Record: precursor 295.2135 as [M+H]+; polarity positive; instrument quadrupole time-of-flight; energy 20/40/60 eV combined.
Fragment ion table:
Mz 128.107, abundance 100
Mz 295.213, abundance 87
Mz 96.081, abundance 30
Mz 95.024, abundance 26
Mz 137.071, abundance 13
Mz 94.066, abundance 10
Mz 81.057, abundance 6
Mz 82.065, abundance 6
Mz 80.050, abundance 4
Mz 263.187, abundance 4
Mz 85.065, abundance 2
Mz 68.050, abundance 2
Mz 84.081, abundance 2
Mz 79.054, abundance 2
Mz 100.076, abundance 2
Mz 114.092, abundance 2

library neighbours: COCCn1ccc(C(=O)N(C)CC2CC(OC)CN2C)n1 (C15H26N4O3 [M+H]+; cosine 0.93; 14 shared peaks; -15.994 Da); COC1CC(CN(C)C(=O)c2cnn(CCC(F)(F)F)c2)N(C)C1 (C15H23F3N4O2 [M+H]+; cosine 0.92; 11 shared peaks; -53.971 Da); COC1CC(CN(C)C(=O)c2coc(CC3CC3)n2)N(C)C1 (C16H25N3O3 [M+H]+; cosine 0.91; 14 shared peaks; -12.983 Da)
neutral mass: 294.2056
formula: C15H26N4O2
smiles: COC1CC(CN(C)C(=O)c2ccn(C(C)C)n2)N(C)C1
